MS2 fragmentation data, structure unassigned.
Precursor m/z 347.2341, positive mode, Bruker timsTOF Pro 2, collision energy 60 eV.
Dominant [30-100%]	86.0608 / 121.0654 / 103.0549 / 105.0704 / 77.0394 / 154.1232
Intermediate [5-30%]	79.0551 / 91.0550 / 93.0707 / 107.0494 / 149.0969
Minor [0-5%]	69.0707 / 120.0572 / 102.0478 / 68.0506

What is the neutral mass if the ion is [M+H]+? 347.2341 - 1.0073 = 346.2268 Da.
Got 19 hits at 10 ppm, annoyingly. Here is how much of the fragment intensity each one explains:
C13H30N8OS +1.4 ppm, 80%
C20H30N2O3 +3.4 ppm, 93%
C14H31N6O2P +6.4 ppm, 85%
The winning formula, C20H30N2O3, shows a +3.4 ppm deviation and RDBE 7.
Taking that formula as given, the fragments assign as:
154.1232 C9H16NO+, loss of C11H15NO2
121.0654 C8H9O+, loss of C12H22N2O2
105.0704 C8H9+, loss of C12H22N2O3
103.0549 C8H7+, loss of C12H24N2O3
86.0608 C4H8NO+, loss of C16H23NO2
79.0551 C6H7+, loss of C14H24N2O3
77.0394 C6H5+, loss of C14H26N2O3; phenyl
Here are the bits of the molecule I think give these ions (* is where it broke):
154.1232 *C1COCCN1C1CCCC1
121.0654 *c1ccccc1OCC
105.0704 *c1ccccc1C(*)C
103.0549 *c1ccccc1C(*)C
With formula C20H30N2O3, the structure that explains the spectrum is CCOc1ccccc1C(C)NC(=O)C1COCCN1C1CCCC1.
